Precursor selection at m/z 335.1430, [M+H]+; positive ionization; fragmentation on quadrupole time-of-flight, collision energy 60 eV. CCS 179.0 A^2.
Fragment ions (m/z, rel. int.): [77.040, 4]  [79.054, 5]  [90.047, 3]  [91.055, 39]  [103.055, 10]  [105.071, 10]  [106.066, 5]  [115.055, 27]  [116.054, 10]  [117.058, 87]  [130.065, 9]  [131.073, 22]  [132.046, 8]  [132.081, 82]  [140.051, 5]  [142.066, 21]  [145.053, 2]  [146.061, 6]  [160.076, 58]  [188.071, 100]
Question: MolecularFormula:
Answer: C17H22N2O3S
Question: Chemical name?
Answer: 1-methyl-6-(6-methyl-1-oxo-1lambda4,4-thiazepane-4-carbonyl)-1,2,3,4-tetrahydroquinolin-2-one
Question: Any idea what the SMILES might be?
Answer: CC1CN(C(=O)c2ccc3c(c2)CCC(=O)N3C)CCS(=O)C1
